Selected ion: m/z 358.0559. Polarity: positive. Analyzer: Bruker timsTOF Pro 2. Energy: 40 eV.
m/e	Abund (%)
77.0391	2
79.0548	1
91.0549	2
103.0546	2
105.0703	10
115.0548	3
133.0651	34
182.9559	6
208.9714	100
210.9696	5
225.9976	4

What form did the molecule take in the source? [M+H]+. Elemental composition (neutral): C17H16BrN3O. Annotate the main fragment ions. 225.9976 C8H9BrN3+, 208.9714 C8H6BrN2+, 133.0651 C9H9O+, 115.0548 C9H7+, 105.0703 C8H9+. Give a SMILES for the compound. OC1Cc2ccccc2C1NCc1cn2ccc(Br)cc2n1.
